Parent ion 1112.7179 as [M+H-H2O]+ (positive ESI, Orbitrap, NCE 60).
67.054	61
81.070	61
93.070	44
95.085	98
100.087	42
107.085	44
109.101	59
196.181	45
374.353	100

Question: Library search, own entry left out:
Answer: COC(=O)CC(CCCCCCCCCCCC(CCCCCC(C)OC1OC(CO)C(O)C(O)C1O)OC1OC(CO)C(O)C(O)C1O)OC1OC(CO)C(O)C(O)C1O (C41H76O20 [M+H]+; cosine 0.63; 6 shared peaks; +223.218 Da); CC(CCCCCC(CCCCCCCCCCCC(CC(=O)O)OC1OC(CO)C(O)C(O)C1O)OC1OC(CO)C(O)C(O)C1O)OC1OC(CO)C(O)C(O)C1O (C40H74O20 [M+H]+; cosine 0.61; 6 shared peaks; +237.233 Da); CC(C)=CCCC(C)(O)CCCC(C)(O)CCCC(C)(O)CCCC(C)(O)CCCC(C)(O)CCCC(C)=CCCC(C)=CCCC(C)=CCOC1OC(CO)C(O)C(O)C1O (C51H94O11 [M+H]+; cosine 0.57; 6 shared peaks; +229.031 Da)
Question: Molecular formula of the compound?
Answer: C58H103N3O18
Question: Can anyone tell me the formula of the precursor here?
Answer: C58H102N3O17+
Question: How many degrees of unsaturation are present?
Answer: 9
Question: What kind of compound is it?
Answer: Macrolides and analogues
Question: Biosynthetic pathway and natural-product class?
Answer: Polyketides; Macrolides; Macrolide lactones
Question: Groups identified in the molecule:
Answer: carboxylic acid; ester; lactone; alcohol; guanidine
Question: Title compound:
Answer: Guanidylfungin A
Question: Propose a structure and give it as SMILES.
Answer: OC1CCC(C)C(O)CC2(O)OC(CC(OC(=O)CC(=O)O)CC(O)CC(O)C(C)C(O)C(C)=CCCC(C)C(C(C)CC(C)=CCCCCCNC(N)=NC)OC(=O)C(C)C(O)C=CC(C)C(O)CC(O)C1C)CC(O)C2O
Question: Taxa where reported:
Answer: Streptomyces hygroscopicus
